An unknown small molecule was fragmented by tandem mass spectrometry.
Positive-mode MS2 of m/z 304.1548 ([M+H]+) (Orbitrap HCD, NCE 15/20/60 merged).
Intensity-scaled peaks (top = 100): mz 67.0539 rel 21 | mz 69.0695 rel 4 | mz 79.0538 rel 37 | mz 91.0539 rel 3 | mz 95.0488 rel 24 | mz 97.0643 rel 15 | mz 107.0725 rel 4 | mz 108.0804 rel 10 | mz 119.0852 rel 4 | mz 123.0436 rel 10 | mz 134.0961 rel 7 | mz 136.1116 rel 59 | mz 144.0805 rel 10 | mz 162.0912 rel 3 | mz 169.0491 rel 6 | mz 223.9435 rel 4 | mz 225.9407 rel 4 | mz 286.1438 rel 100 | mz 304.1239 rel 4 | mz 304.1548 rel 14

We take [M+H]+, so the intact neutral weighs 304.1548 - 1.0073 = 303.1475 Da.
Neutral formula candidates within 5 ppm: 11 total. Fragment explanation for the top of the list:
C10H21N7O2S -0.7 ppm, 94%
C17H21NO4 +1.5 ppm, 97%
C14H22FNO5 -2.2 ppm, 93%
C17H21NO4 explains the most fragment signal, so it is taken as the formula (+1.5 ppm, 8 rings plus double bonds).
How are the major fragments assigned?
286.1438 C17H20NO3+, loss of water (H2O)
136.1116 C9H14N+, loss of C8H8O4
95.0488 C6H7O+, loss of C11H15NO3
79.0538 C6H7+, loss of C11H15NO4
67.0539 C5H7+, loss of C12H15NO4
Substructures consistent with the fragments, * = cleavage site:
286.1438 *C(=O)C1C2CCC(O2)C1C(=O)Nc1c(C)cccc1CC
136.1116 *Nc1c(C)cccc1CC
95.0488 *C1C2CCC(O2)C1*
So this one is 3-[(2-ethyl-6-methylanilino)carbonyl]-7-oxabicyclo[2.2.1]heptane-2-carboxylic acid, C17H21NO4, with SMILES CCc1cccc(C)c1NC(=O)C1C2CCC(O2)C1C(=O)O.
